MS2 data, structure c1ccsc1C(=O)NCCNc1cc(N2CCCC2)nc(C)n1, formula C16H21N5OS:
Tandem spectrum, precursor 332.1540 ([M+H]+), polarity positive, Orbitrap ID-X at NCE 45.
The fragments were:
strong (>30%): 110.990 [C5H3OS+] 154.032 [C7H8NOS+] 179.129 [C9H15N4+] 205.145 [C11H17N4+] 314.144 [C16H20N5S+]
medium (5-30%): 145.040 153.048 [C7H9N2S+] 332.154 [C16H22N5OS+]
weak (<5%): 105.034 121.076 [C7H9N2+] 133.076 [C8H9N2+] 138.102 [C7H12N3+]
